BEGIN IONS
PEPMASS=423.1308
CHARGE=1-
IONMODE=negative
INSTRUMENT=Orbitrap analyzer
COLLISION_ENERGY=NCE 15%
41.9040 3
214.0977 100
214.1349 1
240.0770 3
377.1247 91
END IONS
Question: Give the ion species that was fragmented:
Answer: [M+HCOO]-
Question: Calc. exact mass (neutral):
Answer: 378.1328
Question: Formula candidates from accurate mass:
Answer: C16H23FO9 (0.0 ppm), C20H18N4O4 (-0.5 ppm), C13H15F5N8 (-3.7 ppm); 63 CHNOPSFCl formulas within 5 ppm
Question: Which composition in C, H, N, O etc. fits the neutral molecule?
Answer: C20H18N4O4
Question: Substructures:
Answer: urea, benzene ring, pyrimidine
Question: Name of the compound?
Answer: 3-(2H-1,3-BENZODIOXOL-5-YL)-1-{11-OXO-6H,7H,8H,9H,11H-PYRIDO[2,1-B]QUINAZOLIN-2-YL}UREA
Question: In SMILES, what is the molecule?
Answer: O=C(Nc1ccc2c(c1)OCO2)Nc1ccc2nc3n(c(=O)c2c1)CCCC3
